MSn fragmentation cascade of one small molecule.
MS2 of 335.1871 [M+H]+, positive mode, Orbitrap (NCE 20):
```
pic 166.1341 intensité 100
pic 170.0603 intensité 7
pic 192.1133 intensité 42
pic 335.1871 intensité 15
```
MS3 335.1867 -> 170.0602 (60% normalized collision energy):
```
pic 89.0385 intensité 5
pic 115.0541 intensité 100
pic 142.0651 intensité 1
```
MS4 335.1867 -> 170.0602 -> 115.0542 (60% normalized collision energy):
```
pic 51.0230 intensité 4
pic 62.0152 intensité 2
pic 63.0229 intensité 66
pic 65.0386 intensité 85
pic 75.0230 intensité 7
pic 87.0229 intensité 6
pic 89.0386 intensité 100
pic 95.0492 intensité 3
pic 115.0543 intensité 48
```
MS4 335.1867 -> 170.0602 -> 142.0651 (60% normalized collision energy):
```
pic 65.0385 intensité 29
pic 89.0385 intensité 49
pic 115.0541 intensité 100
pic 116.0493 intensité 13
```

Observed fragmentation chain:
C20H23N4O+ -(C9H15N3)-> C11H8NO+ -(C2HNO)-> C9H7+
C20H23N4O+ -(C9H15N3)-> C11H8NO+ -(CO)-> C10H8N+
Formula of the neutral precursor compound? C20H22N4O. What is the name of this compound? 4-[(1H-imidazol-2-yl)methyl]-1-(5-phenyl-1H-pyrrole-2-carbonyl)piperidine. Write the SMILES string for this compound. C1CC(Cc2ncc[nH]2)CCN1C(=O)c1ccc(-c2ccccc2)[nH]1.
